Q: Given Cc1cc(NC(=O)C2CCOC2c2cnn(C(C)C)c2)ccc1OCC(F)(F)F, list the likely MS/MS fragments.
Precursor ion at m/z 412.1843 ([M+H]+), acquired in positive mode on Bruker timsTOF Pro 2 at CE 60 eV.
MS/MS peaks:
1) 77.0399[6]
2) 80.0507[5]
3) 81.0480[21]
4) 94.0661[26]
5) 107.0614[6]
6) 121.0770[32]
7) 123.0689[16]
8) 139.0875[13]
9) 177.0530[15] = C8H8F3O+
10) 201.0889[13]
11) 204.0637[100] = C9H9F3NO+
12) 284.1013[9]
Collision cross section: 209.1
